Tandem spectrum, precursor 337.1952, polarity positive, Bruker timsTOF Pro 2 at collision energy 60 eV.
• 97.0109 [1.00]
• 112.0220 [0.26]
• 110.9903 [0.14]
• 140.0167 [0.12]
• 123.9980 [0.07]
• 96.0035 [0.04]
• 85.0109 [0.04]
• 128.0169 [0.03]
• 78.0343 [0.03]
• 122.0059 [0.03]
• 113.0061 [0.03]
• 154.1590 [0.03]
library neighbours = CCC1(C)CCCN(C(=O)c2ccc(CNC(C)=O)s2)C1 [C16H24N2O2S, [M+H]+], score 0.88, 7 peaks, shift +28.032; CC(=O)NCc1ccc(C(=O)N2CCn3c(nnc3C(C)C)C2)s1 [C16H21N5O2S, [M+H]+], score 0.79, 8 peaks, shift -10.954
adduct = [M+H]+
neutral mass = 336.1871
formula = C18H28N2O2S
precursor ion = C18H29N2O2S+
fragments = 140.0167 C6H6NOS+; 123.9980 C6H4OS+; 112.0220 C5H6NS+; 110.9903 C5H3OS+; 97.0109 C5H5S+; 96.0035 C5H4S+; 85.0109 C4H5S+; 78.0343 C5H4N+
smiles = CC(=O)NCc1ccc(C(=O)N(CC(C)C)C2CCCCC2)s1
